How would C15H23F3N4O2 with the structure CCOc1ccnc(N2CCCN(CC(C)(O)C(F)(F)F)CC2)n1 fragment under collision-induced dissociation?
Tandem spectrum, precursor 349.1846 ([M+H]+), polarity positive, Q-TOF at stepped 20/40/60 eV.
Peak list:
peak_mz,abundance
82.0296,33
95.0247,57
124.0517,243
140.0829,34
152.0831,346
156.0644,31
168.1144,52
178.0988,45
180.1144,371
182.0800,78
184.0956,277
349.1862,999
Collision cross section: 170.8
